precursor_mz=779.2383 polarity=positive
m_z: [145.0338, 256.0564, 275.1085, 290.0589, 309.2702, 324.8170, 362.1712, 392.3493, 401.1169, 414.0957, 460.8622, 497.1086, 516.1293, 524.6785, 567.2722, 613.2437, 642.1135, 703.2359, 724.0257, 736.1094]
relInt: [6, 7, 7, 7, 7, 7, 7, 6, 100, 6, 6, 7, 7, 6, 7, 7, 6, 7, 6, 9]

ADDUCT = [2M+Na]+
NEUTRAL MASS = 378.1249
FORMULA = C18H22N2O5S
INSTRUMENT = Bruker timsTOF Pro 2
COLLISION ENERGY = 40 eV
CCS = 252.8
